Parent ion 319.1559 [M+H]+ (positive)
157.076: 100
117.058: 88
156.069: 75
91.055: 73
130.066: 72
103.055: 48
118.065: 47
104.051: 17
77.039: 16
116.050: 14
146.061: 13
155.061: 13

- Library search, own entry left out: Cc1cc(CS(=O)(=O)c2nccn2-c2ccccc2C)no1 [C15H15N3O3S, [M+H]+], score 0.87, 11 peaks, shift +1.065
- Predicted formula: C19H18N4O
- What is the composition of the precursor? C19H19N4O+
- Structure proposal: O=C(NCc1nccn1-c1ccccc1)C1CC1c1cccnc1
- Instrument: Bruker timsTOF Pro 2
- Energy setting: 60 eV
- CCS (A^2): 184.8
